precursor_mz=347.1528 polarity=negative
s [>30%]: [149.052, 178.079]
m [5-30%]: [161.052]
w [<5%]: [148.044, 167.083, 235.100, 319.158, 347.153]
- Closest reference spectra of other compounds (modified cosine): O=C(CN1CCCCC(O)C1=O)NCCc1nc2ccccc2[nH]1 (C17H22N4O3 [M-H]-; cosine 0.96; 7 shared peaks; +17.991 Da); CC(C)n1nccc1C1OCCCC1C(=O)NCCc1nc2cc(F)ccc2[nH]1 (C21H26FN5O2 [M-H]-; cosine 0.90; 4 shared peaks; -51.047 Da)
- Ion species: [M-H]-
- Best-fit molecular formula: C17H21FN4O3
- Give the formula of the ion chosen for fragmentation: C17H20FN4O3-
- functional_groups: amide; lactam; alcohol; benzene ring; imidazole; aryl fluoride
- Which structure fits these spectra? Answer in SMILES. O=C(CN1CCCCC(O)C1=O)NCCc1nc2cc(F)ccc2[nH]1
- Compound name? N-[2-(5-fluoro-1H-1,3-benzodiazol-2-yl)ethyl]-2-(3-hydroxy-2-oxoazepan-1-yl)acetamide
- Instrument: Bruker timsTOF Pro 2
- Collision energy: 40 eV
- CCS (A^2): 176.4
